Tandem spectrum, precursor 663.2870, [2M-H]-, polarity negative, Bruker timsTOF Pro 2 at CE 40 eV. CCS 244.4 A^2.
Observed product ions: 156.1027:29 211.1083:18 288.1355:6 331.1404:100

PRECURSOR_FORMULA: C32H39N8O8-. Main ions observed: 156.1027 C8H14NO2-. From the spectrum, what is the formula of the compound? C16H20N4O4. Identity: 3-[1-(2-{3-oxo-2H,3H-[1,2,4]triazolo[4,3-a]pyridin-2-yl}acetyl)piperidin-2-yl]propanoic acid. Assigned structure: O=C(O)CCC1CCCCN1C(=O)Cn1nc2ccccn2c1=O.
